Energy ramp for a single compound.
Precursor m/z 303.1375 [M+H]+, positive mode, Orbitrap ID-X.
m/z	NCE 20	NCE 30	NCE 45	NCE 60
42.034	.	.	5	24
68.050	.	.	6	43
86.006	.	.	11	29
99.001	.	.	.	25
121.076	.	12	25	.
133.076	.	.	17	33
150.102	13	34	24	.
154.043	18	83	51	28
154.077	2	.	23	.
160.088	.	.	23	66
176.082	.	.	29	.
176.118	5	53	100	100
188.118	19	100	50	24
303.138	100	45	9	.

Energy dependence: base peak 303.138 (C14H19N6S+) at low CE -> 176.118 (C10H14N3+) at high CE.
fragments	188.118 C11H14N3+, 176.118 C10H14N3+, 160.088 C9H10N3+, 154.043 C6H8N3S+, 150.102 C8H12N3+, 133.076 C8H9N2+, 121.076 C7H9N2+, 99.001 C3H3N2S+
formula	C14H18N6S
smiles	Cc1cc(NC2CN(c3nnc(C)s3)C2)nc(C2CC2)n1
